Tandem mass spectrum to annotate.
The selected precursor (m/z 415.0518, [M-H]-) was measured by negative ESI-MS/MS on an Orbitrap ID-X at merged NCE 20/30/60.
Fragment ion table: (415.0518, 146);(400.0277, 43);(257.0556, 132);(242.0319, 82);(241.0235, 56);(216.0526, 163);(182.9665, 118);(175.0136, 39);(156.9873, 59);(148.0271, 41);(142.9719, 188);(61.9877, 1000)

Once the [M-H]- adduct is accounted for, M = 415.0518 + 1.0073 = 416.0591 Da.
Taking C20H17ClN2O4S from the 143 candidates at 5 ppm (-1.6 ppm error, RDBE 13).
Peak-by-peak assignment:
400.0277 C19H13ClN2O4S-, loss of a methyl radical (CH3)
257.0556 C13H9N2O4-, loss of C7H7ClS
242.0319 C12H6N2O4-, loss of C8H10ClS
241.0235 C12H5N2O4-, loss of C8H11ClS
216.0526 C11H8N2O3-, loss of C9H8ClOS
182.9665 C8H4ClOS-, loss of C12H12N2O3
142.9719 C6H4ClS-, loss of C14H12N2O4
Give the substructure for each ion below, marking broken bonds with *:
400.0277 *Oc1ccc(NC(=O)c2ccco2)cc1NC(=O)CSc1ccc(Cl)cc1
257.0556 *C(=O)Nc1cc(NC(=O)c2ccco2)ccc1OC
242.0319 *Oc1ccc(NC(=O)c2ccco2)cc1NC(*)=O
241.0235 *Oc1ccc(NC(=O)c2ccco2)cc1NC(*)=O
The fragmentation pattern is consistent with COc1ccc(NC(=O)c2ccco2)cc1NC(=O)CSc1ccc(Cl)cc1, formula C20H17ClN2O4S.
Exact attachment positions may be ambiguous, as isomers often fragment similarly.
